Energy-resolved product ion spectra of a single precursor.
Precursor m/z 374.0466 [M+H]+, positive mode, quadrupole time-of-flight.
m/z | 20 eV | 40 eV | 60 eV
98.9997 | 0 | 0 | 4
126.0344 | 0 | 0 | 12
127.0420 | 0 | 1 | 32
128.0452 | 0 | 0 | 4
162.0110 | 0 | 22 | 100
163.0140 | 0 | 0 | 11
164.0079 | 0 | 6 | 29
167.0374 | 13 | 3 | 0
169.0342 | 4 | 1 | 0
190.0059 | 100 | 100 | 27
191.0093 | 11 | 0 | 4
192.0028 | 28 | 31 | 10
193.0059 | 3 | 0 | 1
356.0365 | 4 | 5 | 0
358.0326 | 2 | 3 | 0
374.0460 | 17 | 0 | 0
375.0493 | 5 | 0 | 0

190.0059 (C10H5ClNO+) is most intense at low collision energy but is overtaken by 162.0110 (C9H5ClN+) at high collision energy.
Q: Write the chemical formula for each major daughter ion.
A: 190.0059 C10H5ClNO+; 167.0374 C8H8ClN2+; 162.0110 C9H5ClN+; 127.0420 C9H5N+; 126.0344 C9H4N+
Q: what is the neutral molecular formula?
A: C18H13Cl2N3O2
Q: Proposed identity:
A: 6-chloro-N-[4-chloro-3-(methylcarbamoyl)phenyl]quinoline-8-carboxamide
Q: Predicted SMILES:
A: CNC(=O)c1cc(NC(=O)c2cc(Cl)cc3cccnc23)ccc1Cl
